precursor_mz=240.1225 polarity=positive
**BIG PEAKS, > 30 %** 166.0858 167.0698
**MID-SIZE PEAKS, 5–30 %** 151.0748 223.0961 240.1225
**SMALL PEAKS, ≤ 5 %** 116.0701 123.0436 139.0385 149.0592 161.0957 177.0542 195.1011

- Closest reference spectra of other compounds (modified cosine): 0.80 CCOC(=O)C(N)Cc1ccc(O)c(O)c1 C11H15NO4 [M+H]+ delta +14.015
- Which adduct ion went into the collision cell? [M+H]+
- State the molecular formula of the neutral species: C12H17NO4
- Assign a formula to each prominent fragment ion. 223.0961 C12H15O4+; 177.0542 C10H9O3+; 167.0698 C9H11O3+; 166.0858 C9H12NO2+; 151.0748 C9H11O2+
- Is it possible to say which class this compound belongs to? Benzene and substituted derivatives / Phenethylamines
- Putative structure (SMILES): CCOC(=O)C(C)(N)Cc1ccc(O)c(O)c1
- Library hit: Methyldopate
- Instrument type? Orbitrap ID-X
- CE: 20% (normalized)
